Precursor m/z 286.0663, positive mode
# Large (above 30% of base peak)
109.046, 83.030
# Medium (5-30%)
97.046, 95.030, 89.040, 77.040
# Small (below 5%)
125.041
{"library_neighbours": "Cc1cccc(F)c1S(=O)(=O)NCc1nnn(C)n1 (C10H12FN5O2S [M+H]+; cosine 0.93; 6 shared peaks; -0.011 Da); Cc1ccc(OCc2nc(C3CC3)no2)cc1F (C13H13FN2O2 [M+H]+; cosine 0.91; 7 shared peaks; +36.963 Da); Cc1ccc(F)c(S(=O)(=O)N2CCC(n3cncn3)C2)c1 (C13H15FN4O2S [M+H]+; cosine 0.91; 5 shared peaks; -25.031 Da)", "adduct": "[M+H]+", "neutral_mass": "285.0583", "formula": "C11H12FN3O3S", "fragments": "109.046 C7H6F+; 97.046 C6H6F+; 95.030 C6H4F+", "smiles": "CCc1nnc(NS(=O)(=O)c2ccc(C)cc2F)o1", "name": "N-(5-ethyl-1,3,4-oxadiazol-2-yl)-2-fluoro-4-methylbenzene-1-sulfonamide", "instrument": "Bruker timsTOF Pro 2", "collision_energy": "60 eV", "ccs": "158.3"}
